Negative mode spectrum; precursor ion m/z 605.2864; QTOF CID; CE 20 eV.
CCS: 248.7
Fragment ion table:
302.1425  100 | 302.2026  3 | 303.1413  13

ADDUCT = [2M-H]-
FORMULA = C17H21NO4
FRAGMENTS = 302.1425 C17H20NO4-
